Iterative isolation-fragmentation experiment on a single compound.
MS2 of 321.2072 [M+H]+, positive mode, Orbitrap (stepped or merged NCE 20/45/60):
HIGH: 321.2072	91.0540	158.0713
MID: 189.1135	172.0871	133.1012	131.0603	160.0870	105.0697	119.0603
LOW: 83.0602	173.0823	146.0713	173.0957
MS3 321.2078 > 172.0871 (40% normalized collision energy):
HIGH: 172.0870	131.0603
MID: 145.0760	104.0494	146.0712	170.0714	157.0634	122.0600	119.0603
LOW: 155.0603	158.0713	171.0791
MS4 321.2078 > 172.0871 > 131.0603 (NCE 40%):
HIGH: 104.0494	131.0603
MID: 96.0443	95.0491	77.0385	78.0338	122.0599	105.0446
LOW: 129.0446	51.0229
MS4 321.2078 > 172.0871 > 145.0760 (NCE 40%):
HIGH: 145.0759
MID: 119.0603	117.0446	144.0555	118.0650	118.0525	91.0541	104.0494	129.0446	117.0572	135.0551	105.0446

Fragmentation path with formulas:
C20H25N4+ -(C10H15N)-> C10H10N3+ -(C2H3N)-> C8H7N2+
C20H25N4+ -(C10H15N)-> C10H10N3+ -(CHN)-> C9H9N2+
What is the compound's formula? C20H24N4. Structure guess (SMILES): Cc1nccn1-c1ncccc1CNC(c1ccccc1)C(C)C.
